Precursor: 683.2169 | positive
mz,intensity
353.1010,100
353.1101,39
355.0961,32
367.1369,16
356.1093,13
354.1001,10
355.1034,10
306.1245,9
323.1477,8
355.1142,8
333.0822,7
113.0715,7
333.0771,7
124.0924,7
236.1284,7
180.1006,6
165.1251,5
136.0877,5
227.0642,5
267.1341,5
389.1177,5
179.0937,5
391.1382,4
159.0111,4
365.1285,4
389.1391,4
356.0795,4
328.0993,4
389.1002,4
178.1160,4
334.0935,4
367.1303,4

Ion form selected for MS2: [2M+Na]+
Proposed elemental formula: C18H19ClN2O2
Give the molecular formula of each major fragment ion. 180.1006 C8H15NNaO2+
Which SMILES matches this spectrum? C#CC(NC(=O)Cc1c[nH]c2cccc(Cl)c12)C1CCOCC1
Instrument: Bruker timsTOF Pro 2
CE: 60 eV
Collision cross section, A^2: 254.2
